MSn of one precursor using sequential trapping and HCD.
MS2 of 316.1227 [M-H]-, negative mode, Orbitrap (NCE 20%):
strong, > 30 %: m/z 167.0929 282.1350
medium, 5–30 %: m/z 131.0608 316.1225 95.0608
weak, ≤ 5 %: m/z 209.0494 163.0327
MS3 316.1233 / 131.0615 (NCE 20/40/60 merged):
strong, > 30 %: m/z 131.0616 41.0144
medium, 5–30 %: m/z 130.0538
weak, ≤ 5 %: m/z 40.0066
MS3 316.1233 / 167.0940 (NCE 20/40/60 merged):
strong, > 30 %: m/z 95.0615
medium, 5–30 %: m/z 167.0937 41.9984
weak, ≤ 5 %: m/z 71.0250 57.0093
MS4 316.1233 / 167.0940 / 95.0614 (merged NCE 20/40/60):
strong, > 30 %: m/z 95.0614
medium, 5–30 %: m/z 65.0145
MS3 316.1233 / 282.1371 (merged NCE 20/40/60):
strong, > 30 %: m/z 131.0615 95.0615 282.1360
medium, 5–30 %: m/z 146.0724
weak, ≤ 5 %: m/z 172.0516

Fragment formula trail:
C15H18N5OS-, minus C8H7NS gives C7H11N4O-, minus C2H4N2O gives C5H7N2-
C15H18N5OS-, minus H2S gives C15H16N5O-
Q: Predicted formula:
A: C15H19N5OS
Q: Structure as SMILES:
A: Cc1cccc(NC(=S)NNC(=O)Cn2nc(C)cc2C)c1
